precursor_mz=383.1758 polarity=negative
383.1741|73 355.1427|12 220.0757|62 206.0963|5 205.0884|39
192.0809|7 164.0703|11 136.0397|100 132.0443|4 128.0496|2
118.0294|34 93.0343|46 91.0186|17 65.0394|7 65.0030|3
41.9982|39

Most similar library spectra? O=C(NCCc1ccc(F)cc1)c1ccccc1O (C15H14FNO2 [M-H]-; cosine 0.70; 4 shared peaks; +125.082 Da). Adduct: [M-H]-. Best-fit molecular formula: C25H24N2O2. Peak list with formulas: 220.0757 C15H10NO-, 205.0884 C15H11N-, 136.0397 C7H6NO2-, 93.0343 C6H5O-, 41.9982 CNO-. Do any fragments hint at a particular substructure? 41.9982 = cyanate. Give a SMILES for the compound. CCOc1ccccc1C(=O)NCC(c1ccccc1)c1c[nH]c2ccccc12. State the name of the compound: 2-ethoxy-N-[2-(1H-indol-3-yl)-2-phenylethyl]benzamide. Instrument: Orbitrap ID-X, MSn scans merged into one pseudo-MS2. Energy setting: merged NCE 20/30/40/60.
